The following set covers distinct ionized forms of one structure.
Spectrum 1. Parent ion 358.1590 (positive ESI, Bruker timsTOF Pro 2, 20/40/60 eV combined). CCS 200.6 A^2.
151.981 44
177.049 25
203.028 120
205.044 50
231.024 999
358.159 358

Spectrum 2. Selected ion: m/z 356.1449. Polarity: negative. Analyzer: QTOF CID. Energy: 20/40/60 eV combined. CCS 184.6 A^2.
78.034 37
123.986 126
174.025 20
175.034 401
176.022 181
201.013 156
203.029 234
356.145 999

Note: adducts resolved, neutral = 357.1517 from 358.1590 as [M+H]+; 357.1522 from 356.1449 as [M-H]-.
Formula	C19H23N3O2S
Fragments	from the [M+H]+ precursor, 205.044 C10H9N2OS+; 203.028 C10H7N2OS+; 151.981 C6H2NO2S+
Smiles	CCC1CCC(NC(=O)c2sccc2NC(=O)c2ccncc2)CC1
